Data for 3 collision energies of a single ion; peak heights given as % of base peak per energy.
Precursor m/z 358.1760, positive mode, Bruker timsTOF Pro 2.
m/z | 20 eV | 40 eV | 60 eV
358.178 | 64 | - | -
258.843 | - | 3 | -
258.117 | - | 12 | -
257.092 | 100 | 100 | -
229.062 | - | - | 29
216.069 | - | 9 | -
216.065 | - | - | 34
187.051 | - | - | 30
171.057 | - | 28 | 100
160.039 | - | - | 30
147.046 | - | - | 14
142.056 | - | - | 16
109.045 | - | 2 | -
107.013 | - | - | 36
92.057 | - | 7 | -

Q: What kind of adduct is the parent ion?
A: [M+H]+
Q: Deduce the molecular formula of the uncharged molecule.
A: C19H23N3O4
Q: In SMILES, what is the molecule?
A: CC1CN(C(=O)c2cn(C)nc2-c2ccc3c(c2)OCCCO3)CCO1
